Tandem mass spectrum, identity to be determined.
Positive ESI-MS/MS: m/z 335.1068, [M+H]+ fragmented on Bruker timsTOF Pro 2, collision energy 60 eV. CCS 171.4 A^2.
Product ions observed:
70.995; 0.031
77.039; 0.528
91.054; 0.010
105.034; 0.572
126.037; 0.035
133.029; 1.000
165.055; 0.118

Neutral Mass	334.0987
Precursor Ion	C16H19N2O4S+
Fragments	133.029 C8H5O2+, 105.034 C7H5O+, 77.039 C6H5+
Diagnostic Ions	105.034 = benzoyl; 77.039 = phenyl
Formula	C16H18N2O4S
Rdbe	9
Groups	carboxylic acid; amide; methoxy; benzene ring; thiazole
Smiles	CCc1nc(CC(=O)NCc2ccc(OC)c(C(=O)O)c2)cs1
